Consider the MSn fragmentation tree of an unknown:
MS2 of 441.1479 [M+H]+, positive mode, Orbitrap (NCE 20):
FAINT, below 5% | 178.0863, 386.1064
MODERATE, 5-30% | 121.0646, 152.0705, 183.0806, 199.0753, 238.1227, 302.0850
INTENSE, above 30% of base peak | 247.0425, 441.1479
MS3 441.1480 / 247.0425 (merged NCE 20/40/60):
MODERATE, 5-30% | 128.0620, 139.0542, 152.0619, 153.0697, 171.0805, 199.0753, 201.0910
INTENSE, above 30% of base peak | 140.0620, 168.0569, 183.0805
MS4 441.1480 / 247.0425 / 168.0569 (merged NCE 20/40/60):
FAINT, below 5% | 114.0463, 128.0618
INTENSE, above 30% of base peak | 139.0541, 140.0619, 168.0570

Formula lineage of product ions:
C23H25N2O5S+, minus C10H14N2O2 gives C13H11O3S+, minus CH3O2S gives C12H8O+
formula: C23H24N2O5S
smiles: COc1ccc(-c2ccc(S(=O)(=O)N3CC(Oc4cc(C)n(C)c(=O)c4)C3)cc2)cc1
